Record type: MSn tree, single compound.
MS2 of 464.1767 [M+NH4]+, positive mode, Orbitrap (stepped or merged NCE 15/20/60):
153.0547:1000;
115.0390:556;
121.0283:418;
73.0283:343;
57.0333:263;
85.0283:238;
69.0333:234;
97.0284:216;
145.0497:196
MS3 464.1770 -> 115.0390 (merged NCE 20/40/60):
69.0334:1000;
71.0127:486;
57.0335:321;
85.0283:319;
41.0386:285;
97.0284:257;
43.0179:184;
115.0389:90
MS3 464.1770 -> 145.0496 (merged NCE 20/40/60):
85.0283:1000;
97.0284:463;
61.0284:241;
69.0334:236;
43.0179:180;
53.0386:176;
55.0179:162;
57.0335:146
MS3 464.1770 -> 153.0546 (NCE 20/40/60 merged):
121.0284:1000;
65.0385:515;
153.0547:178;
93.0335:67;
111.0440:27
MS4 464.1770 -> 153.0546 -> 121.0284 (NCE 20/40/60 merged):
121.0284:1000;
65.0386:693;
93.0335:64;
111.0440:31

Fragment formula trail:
C19H30NO12+ -(C14H23NO9)-> C5H7O3+
C19H30NO12+ -(C13H21NO8)-> C6H9O4+
C19H30NO12+ -(C11H21NO9)-> C8H9O3+ -(CH4O)-> C7H5O2+
Neutral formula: C19H26O12. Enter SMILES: COC(=O)c1ccccc1OC1OC(COC2OCC(O)C(O)C2O)C(O)C(O)C1O. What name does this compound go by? Gaultherin. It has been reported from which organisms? Paeonia tenuifolia, Paeonia anomala, Gaultheria pyroloides, Gaultheria pyrolifolia and others.
